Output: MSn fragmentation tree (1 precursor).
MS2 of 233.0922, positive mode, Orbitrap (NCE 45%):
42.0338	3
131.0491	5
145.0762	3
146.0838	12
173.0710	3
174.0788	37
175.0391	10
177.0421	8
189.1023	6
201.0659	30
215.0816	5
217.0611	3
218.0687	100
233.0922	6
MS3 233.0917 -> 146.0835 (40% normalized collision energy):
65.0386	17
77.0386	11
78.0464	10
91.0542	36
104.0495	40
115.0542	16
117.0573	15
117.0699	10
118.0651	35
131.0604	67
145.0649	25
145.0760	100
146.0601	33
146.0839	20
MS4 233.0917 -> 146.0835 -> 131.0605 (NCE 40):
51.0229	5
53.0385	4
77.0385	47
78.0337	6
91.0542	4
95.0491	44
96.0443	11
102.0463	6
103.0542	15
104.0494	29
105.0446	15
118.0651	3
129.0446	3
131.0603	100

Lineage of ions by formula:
C12H13N2O3+ -(C3H3O3)-> C9H10N2+ -(CH3)-> C8H7N2+
Which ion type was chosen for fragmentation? [M+H]+. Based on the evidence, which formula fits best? C12H12N2O3. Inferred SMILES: COc1ccc(C(=O)O)cc1-c1ccn(C)n1.
